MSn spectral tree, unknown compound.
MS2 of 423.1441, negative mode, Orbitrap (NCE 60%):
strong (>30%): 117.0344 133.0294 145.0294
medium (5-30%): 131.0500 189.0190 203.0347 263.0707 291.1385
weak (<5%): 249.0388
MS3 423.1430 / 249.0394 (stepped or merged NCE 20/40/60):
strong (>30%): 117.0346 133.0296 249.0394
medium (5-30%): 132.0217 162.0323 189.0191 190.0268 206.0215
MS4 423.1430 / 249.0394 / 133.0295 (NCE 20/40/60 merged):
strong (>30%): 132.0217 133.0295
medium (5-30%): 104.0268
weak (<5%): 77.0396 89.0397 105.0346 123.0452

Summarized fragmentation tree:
C24H23O7-, minus C12H14O gives C12H9O6-, minus C4H4O4 gives C8H5O2-
ADDUCT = [M-H]-
FORMULA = C24H24O7
NP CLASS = Shikimates and Phenylpropanoids > Lignans > Neolignans
SMILES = COC(=O)C1(Cc2ccc(O)c(CC=C(C)C)c2)OC(=O)C(O)=C1c1ccc(O)cc1
NAME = butyrolactone i
